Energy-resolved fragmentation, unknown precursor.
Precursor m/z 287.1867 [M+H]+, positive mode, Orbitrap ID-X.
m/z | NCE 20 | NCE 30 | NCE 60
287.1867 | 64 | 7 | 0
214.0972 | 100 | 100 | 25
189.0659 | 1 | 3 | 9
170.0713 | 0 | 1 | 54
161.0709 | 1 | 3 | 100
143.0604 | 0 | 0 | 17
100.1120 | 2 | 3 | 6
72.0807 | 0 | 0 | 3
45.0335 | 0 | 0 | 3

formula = C16H22N4O
smiles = CCN(CC)CCNC(=O)c1ccc2cc(N)ccc2n1
